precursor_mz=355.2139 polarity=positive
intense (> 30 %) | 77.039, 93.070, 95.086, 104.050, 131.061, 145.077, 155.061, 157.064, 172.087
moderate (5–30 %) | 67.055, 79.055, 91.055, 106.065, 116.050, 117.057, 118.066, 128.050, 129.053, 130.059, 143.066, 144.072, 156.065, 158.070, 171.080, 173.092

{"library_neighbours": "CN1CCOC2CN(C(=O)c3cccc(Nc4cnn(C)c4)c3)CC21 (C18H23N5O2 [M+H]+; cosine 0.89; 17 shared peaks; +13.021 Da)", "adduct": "[M+H]+", "candidate_formulas": "C14H32Cl2N6 (+0.2 ppm), C15H29F3N4S (+0.3 ppm), C11H28FN8O2P (+2.6 ppm), C20H26N4O2 (+3.0 ppm); 38 CHNOPSFCl formulas within 10 ppm", "formula": "C20H26N4O2", "diagnostic_ions": "77.039 = phenyl", "smiles": "Cn1cc(Nc2cccc(C(=O)NC3CCOC4(CCCC4)C3)c2)cn1", "instrument": "Bruker timsTOF Pro 2", "collision_energy": "60 eV", "ccs": "192.4"}
